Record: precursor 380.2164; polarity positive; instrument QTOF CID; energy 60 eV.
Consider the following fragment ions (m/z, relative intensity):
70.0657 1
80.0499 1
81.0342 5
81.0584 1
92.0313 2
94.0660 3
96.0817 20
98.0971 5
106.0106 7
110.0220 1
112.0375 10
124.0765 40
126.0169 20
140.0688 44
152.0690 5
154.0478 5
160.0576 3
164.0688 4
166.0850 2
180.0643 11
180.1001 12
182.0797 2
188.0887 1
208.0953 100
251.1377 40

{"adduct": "[M+H]+", "formula": "C17H28F3N3O3", "groups": "amide; tertiary amine; piperidine; trifluoromethyl", "smiles": "CCN(CC(F)(F)F)C(=O)C1CCCN(CC(=O)NC2CCOCC2)C1"}
